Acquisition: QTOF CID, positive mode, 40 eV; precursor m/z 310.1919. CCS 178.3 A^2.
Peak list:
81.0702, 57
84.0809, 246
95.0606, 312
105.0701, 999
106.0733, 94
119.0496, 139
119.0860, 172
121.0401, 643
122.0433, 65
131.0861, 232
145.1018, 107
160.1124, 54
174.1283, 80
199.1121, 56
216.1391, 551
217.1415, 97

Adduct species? [M+H]+. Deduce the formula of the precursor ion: C19H24N3O+. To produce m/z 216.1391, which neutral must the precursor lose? C5H6N2. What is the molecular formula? C19H23N3O. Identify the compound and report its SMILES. Cc1ccc(C2C(C)CCCN2C(=O)Nc2ccncc2)cc1.
